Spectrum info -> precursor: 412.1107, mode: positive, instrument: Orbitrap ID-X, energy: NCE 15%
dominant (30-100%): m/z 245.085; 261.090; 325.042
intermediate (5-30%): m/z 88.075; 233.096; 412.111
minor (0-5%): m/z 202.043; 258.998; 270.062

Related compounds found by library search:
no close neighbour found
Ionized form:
[M+H]+
Exact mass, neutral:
411.1035
Possible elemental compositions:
C16H21N5O4S2 (-0.2 ppm), C16H18F5N3O2S (-1.4 ppm), C12H24ClF2N3O6S (-2.0 ppm), C15H19FN7O2PS (-2.0 ppm), C17H22N3O5PS (+4.0 ppm); 101 CHNOPSFCl formulas within 5 ppm
Composition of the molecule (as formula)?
C16H21N5O4S2
Ring/double-bond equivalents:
9
Any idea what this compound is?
N-(2,1,3-BENZOTHIADIAZOL-4-YL)-1-(MORPHOLINE-4-SULFONYL)PIPERIDINE-4-CARBOXAMIDE
Best-matching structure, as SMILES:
O=C(Nc1cccc2nsnc12)C1CCN(S(=O)(=O)N2CCOCC2)CC1
